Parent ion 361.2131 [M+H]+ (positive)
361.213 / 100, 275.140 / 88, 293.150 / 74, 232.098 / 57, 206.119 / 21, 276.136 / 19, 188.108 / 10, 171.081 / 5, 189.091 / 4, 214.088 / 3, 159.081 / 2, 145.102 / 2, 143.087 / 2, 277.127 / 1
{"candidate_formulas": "C19H33ClO4 (-2.5 ppm), C20H28N2O4 (+2.5 ppm), C18H25FN6O (-4.3 ppm), C16H30FN4O2P (-8.9 ppm), C18H27F3N2O2 (+9.3 ppm); 40 CHNOPSFCl formulas within 10 ppm", "formula": "C20H28N2O4", "smiles": "O=C(O)c1ccccc1C1CCN(C(=O)NCCOC2CCCC2)CC1", "name": "2-(1-{[2-(cyclopentyloxy)ethyl]carbamoyl}piperidin-4-yl)benzoic acid", "instrument": "Bruker timsTOF Pro 2", "collision_energy": "20 eV", "ccs": "193.4"}
